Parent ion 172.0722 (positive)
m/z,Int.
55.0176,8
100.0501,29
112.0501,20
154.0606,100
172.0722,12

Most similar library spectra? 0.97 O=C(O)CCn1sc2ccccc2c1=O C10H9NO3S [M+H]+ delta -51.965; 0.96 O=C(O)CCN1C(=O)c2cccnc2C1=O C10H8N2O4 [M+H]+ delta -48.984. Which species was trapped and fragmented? [M+H]+. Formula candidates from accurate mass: C6H9N3O3 (+3.1 ppm), C4H11F2N3S (+4.4 ppm). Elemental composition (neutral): C6H9N3O3. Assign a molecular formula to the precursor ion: C6H10N3O3+. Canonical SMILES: Cn1cnn(CCC(=O)O)c1=O. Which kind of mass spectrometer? Orbitrap ID-X. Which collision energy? NCE 15.
